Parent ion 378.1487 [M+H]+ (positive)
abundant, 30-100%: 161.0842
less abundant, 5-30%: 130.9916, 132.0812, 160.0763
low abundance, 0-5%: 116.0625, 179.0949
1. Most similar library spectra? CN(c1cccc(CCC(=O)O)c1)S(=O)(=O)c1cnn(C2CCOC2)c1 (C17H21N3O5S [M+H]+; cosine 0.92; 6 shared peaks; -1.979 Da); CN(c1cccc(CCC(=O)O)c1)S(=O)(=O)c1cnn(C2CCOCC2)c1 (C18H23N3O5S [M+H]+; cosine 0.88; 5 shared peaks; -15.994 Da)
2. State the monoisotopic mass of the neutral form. 377.1409
3. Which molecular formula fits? C18H23N3O4S
4. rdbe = 9
5. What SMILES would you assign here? CN(c1cccc(CCC(=O)O)c1)S(=O)(=O)c1cnn(C2CCCC2)c1
6. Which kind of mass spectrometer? Bruker timsTOF Pro 2
7. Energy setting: 40 eV
8. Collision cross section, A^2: 183.4
